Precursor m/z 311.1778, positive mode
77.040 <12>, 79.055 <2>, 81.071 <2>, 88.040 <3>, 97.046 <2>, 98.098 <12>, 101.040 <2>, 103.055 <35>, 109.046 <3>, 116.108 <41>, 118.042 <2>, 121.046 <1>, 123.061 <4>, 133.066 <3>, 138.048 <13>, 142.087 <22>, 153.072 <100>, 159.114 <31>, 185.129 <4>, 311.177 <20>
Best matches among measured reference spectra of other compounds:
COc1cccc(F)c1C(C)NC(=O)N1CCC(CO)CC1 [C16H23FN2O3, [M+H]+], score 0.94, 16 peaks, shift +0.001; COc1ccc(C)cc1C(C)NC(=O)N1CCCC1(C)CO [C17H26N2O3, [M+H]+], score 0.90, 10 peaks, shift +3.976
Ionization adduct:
[M+H]+
Which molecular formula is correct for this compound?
C16H23FN2O3
Major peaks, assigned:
159.114 C7H15N2O2+, 153.072 C9H10FO+, 116.108 C6H14NO+
Identify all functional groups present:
alcohol, methoxy, urea, benzene ring, piperidine, aryl fluoride
Putative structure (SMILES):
c1(F)cccc(OC)c1C(C)NC(=O)N1CCCC(CO)C1
MS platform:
Bruker timsTOF Pro 2
Collision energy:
20/40/60 eV combined
CCS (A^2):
169.4
